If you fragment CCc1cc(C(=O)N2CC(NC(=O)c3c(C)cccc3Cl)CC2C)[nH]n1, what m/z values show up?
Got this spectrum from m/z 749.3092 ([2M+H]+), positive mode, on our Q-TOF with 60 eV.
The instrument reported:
 ProductMz  intensity Annotation
   153.011        100   C8H6ClO+
    84.080         30    C5H10N+
   206.130         28
   224.140         26
   224.152         20
   123.056         16   C6H7N2O+
Ion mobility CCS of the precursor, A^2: 263.0
